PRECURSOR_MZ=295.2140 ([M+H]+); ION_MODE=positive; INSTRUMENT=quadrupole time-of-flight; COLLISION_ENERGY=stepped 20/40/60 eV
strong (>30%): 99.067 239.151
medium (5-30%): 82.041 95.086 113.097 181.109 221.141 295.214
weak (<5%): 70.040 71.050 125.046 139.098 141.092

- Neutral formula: C15H26N4O2
- What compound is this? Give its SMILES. CCC1OCCCC1C(=O)NCc1ncnn1C(C)(C)C
